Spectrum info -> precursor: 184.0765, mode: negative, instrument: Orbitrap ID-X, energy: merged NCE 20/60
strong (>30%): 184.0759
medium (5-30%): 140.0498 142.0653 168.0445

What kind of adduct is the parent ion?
[M-H]-
Which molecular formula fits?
C12H11NO
Main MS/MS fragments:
168.0445 C11H6NO-; 142.0653 C10H8N-; 140.0498 C10H6N-
SMILES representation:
CC(=O)C=Cc1c[nH]c2ccccc12
